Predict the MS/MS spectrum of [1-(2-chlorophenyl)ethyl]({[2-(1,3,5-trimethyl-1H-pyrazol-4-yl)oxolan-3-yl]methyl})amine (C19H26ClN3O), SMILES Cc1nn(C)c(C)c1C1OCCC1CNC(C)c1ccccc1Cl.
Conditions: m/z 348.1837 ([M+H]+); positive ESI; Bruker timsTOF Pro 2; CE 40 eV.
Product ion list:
strong (>30%): 270.0630
medium (5-30%): 96.0817 [C6H10N+] 123.0896 138.0193 138.0923 [C8H12NO+] 139.0315 [C8H8Cl+] 150.1153 [C9H14N2+] 172.9904 181.1346 [C10H17N2O+] 268.0671 268.0704 269.0717
weak (<5%): 101.0364 139.0289 204.0175 269.0512
